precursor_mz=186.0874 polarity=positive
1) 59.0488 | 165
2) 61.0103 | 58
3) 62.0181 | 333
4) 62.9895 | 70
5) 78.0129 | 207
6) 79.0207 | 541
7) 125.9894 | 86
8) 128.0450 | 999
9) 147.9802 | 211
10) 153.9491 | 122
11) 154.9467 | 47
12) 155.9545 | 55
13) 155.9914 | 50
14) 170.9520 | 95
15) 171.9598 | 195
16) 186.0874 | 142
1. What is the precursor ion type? [M+H]+
2. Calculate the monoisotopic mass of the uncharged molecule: 185.0800
3. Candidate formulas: C7H11N3O3 (+0.4 ppm), C5H13F2N3S (+1.6 ppm)
4. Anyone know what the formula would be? C7H11N3O3
5. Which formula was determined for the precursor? C7H12N3O3+
6. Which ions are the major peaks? 128.0450 C4H6N3O2+; 59.0488 C3H7O+
7. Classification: Imidazoles
8. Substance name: Secnidazole
9. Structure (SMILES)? Cc1ncc([N+](=O)[O-])n1CC(C)O
10. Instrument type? Orbitrap ID-X
11. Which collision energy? NCE 20%
